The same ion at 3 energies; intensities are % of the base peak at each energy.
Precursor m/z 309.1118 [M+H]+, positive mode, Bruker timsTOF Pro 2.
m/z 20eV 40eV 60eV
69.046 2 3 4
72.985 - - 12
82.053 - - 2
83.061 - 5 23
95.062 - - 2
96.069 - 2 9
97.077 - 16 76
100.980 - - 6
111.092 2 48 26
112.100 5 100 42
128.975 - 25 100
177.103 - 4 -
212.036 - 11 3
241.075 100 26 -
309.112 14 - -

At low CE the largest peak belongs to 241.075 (C11H14ClN2O2+); by high CE, 128.975 (C5H2ClO2+) is largest.
Question: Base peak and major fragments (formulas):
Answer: 241.075 C11H14ClN2O2+, 212.036 C9H9ClN2O2+, 128.975 C5H2ClO2+, 112.100 C6H12N2+, 111.092 C6H11N2+, 97.077 C5H9N2+, 83.061 C4H7N2+, 72.985 C3H2Cl+
Question: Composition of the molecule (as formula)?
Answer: C14H17ClN4O2
Question: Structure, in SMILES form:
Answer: CCN1CCN(C(=O)c2ccc(Cl)o2)CC1c1ncc[nH]1
Question: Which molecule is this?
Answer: 4-(5-chlorofuran-2-carbonyl)-1-ethyl-2-(1H-imidazol-2-yl)piperazine
